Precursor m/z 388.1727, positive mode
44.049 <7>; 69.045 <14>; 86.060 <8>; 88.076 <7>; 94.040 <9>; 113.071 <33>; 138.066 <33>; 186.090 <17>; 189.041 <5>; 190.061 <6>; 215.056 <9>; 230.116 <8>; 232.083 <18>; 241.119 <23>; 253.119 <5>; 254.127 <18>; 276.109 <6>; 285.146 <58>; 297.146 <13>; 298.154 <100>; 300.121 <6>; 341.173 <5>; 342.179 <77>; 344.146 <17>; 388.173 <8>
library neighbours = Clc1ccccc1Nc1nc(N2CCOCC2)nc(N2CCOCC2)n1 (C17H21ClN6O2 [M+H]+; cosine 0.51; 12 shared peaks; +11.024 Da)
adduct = [M+H]+
neutral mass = 387.1655
formula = C17H21N7O4
fragments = 344.146 C15H18N7O3+, 342.179 C17H22N6O2+, 285.146 C14H17N6O+, 241.119 C12H13N6+, 232.083 C10H10N5O2+
smiles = O=[N+]([O-])c1ccc(Nc2nc(N3CCOCC3)nc(N3CCOCC3)n2)cc1
instrument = Orbitrap ID-X
collision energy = NCE 60
